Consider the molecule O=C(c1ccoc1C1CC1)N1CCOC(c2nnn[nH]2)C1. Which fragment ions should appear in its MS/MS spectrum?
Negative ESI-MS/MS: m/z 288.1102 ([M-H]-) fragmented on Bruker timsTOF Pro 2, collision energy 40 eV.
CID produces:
79.019:25[C5H3O-] 107.051:100[C7H7O-] 120.044:3[C7H6NO-] 133.028:3[C8H5O2-] 134.062:2[C8H8NO-] 146.060:3[C9H8NO-] 148.076:3[C9H10NO-] 151.040:19[C8H7O3-] 158.060:3[C10H8NO-] 186.057:5[C11H8NO2-] 192.068:5[C10H10NO3-] 194.082:13[C10H12NO3-]
